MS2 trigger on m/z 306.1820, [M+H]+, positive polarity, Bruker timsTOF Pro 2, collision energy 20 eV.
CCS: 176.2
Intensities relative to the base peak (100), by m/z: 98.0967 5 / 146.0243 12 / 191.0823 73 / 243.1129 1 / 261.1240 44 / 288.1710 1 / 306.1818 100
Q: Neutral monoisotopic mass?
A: 305.1739
Q: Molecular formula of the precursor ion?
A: C16H24N3O3+
Q: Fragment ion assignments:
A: 261.1240 C14H17N2O3+, 191.0823 C10H11N2O2+, 146.0243 C8H4NO2+, 98.0967 C6H12N+
Q: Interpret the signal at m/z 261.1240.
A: C14H17N2O3+
Q: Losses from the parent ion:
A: C2H7N (dimethylamine or ethylamine) to 261.1240
Q: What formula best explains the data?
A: C16H23N3O3
Q: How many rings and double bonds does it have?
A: 7
Q: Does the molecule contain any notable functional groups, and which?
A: amide, alcohol, urea, benzene ring, pyrrolidine
Q: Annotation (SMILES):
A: CN(C)C(=O)Nc1cccc(C(=O)N2CC(O)C(C)(C)C2)c1
